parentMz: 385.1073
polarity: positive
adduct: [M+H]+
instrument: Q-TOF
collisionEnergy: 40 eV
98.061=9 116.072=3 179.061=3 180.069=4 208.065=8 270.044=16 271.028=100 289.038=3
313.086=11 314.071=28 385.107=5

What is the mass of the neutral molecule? 384.0989
Parent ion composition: C19H18ClN4O3+
Base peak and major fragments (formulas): 314.071 C16H13ClN3O2+; 313.086 C16H14ClN4O+; 271.028 C14H8ClN2O2+; 270.044 C14H9ClN3O+; 180.069 C12H8N2+; 98.061 C5H8NO+
Give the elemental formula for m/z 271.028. C14H8ClN2O2+
Neutral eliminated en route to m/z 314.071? C3H5NO
Deduce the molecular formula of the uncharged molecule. C19H17ClN4O3
What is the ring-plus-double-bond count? 13
Groups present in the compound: amide, lactam, benzene ring, furan, pyrazole, aryl chloride
Resolved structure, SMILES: O=C1CCN(C(=O)c2cc(-c3ccco3)n(-c3cccc(Cl)c3)n2)CCN1
